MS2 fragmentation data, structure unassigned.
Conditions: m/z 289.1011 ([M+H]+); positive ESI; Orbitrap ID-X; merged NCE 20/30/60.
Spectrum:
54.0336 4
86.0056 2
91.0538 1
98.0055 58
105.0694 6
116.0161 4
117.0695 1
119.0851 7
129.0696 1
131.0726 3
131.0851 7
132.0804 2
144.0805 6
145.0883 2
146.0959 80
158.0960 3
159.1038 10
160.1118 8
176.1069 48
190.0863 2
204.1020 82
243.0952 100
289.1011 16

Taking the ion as [M+H]+, the neutral mass is 289.1011 - 1.0073 = 288.0938 Da.
With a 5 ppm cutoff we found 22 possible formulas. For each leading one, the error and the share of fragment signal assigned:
C12H17FN2O3S -2.0 ppm, 100%
C15H16N2O2S +2.0 ppm, 100%
C10H17ClN6S +5.0 ppm, 52%
Rather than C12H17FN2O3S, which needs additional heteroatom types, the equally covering C15H16N2O2S is selected (+2.0 ppm, RDBE 9).
Product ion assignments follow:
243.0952 C14H15N2S+, loss of formic acid (or H2O + CO) (CH2O2)
204.1020 C12H14NO2+, loss of C3H3NS
176.1069 C11H14NO+, loss of C4H3NOS
146.0959 C10H12N+, loss of C5H5NO2S
98.0055 C4H4NS+, loss of C11H13NO2
Verdict: Cc1cccc2c1CCN(Cc1nccs1)C2C(=O)O (formula C15H16N2O2S).
